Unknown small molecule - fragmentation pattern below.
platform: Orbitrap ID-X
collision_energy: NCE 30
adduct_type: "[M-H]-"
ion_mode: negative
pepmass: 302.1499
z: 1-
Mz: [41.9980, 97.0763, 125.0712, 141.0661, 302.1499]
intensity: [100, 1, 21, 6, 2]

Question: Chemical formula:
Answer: C16H21N3O3
Question: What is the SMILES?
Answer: CCCCC(=O)Nc1nonc1-c1ccc(OCC)c(C)c1
